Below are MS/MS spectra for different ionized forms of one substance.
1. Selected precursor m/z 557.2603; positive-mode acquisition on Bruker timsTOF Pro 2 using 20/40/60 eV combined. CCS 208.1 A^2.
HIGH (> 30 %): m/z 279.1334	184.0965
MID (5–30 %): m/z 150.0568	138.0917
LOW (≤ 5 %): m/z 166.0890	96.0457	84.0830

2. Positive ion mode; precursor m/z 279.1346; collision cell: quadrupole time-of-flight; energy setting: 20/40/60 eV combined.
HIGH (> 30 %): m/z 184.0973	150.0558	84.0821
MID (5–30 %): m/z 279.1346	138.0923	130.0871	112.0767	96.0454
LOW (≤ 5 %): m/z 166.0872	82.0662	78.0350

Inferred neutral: 278.1265 from 557.2603 as [2M+H]+, 278.1273 from 279.1346 as [M+H]+
- Composition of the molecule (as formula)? C14H18N2O4
- Determine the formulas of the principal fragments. from the [2M+H]+ precursor, 279.1334 C14H19N2O4+; 184.0965 C9H14NO3+; 150.0568 C8H8NO2+; 138.0917 C8H12NO+
- Assigned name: 3-methyl-1-[3-(2-oxo-1,2-dihydropyridin-1-yl)propanoyl]pyrrolidine-3-carboxylic acid
- Give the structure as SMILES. CC1(C(=O)O)CCN(C(=O)CCn2ccccc2=O)C1
